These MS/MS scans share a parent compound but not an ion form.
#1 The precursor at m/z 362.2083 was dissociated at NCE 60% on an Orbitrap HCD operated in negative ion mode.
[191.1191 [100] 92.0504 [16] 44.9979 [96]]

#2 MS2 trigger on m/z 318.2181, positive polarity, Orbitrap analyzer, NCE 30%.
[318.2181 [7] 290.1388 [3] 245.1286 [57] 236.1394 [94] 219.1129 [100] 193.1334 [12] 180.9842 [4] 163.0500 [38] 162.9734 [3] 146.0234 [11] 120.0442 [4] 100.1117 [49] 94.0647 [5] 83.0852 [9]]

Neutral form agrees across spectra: 317.2101 from 362.2083 as [M+HCOO]-, 317.2108 from 318.2181 as [M+H]+.
Formula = C18H27N3O2
Fragments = from the [M+H]+ precursor, 245.1286 C14H17N2O2+, 236.1394 C12H18N3O2+, 219.1129 C12H15N2O2+, 163.0500 C8H7N2O2+, 100.1117 C6H14N+
Smiles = CCCCNC(=O)c1cccc(NC(=O)NC2CCCCC2)c1
